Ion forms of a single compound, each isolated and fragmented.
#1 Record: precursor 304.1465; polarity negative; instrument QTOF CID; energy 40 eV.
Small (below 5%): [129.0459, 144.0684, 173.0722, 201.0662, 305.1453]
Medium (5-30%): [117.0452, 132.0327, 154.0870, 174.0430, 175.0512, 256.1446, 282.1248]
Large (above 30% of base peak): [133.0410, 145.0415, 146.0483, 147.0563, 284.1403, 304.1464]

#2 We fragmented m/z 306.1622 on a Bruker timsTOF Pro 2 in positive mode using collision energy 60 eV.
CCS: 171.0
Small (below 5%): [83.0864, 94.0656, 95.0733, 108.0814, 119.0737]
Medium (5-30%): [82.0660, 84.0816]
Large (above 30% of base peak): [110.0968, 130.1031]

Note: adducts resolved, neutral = 305.1538 from 304.1465 as [M-H]-; 305.1549 from 306.1622 as [M+H]+.
FORMULA: C16H20FN3O2
FRAGMENTS: from the [M+H]+ precursor, 130.1031 C7H13FN+, 110.0968 C7H12N+, 84.0816 C5H10N+, 82.0660 C5H8N+
SMILES: c1cccc2c1NC(=O)CN2C(=O)C(C)N1CCC(C)(F)C1
NAME: 4-[2-(3-fluoro-3-methylpyrrolidin-1-yl)propanoyl]-1,2,3,4-tetrahydroquinoxalin-2-one
